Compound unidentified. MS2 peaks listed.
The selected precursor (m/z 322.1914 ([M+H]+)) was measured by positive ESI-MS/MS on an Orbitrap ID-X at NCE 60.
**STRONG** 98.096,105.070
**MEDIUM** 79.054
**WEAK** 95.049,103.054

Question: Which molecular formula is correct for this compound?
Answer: C20H23N3O
Question: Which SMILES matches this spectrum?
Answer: CC(c1ccccc1)N1CCC(COc2cc(C#N)ccn2)CC1
Question: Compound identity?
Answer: 2-{[1-(1-phenylethyl)piperidin-4-yl]methoxy}pyridine-4-carbonitrile
